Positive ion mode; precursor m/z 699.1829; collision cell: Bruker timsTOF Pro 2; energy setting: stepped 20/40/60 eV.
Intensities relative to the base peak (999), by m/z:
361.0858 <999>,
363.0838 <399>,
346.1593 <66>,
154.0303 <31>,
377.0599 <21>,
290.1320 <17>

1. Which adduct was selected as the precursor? [2M+Na]+
2. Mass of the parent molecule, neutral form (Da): 338.0968
3. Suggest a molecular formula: C15H19ClN4OS
4. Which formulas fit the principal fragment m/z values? 361.0858 C15H19ClN4NaOS+; 154.0303 C5H9NNaOS+
5. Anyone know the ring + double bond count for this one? 8
6. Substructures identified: amide; thioether; benzene ring; aryl chloride
7. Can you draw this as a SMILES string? CCCNC(=O)CSc1nnc(-c2cccc(Cl)c2)n1CC
